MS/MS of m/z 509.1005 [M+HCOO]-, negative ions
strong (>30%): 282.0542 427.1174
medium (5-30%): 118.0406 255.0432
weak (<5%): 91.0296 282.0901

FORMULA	C22H18Cl2N8
FRAGMENTS	427.1174 C22H16ClN8-; 118.0406 C6H4N3-; 91.0296 C5H3N2-
CLASS	Pyrimidines and pyrimidine derivatives
SMILES	Cc1cnc(-c2cnc(NCCNc3ccc(C#N)cn3)nc2-c2ccc(Cl)cc2Cl)[nH]1
INSTRUMENT	Orbitrap ID-X
COLLISION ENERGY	NCE 15/20/60 merged
